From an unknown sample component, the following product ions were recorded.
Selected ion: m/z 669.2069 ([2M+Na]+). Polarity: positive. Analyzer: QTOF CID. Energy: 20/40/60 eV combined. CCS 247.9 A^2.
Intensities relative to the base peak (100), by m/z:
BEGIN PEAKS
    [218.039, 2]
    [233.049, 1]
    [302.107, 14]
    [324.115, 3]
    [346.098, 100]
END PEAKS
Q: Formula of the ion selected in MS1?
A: C30H30F4N6NaO6+
Q: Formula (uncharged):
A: C15H15F2N3O3
Q: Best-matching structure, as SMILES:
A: c1cc(F)c(N2CCC(n3nc(CCC)oc3=O)C2=O)c(F)c1
Q: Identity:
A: 3-[1-(2,6-difluorophenyl)-2-oxopyrrolidin-3-yl]-5-propyl-2,3-dihydro-1,3,4-oxadiazol-2-one
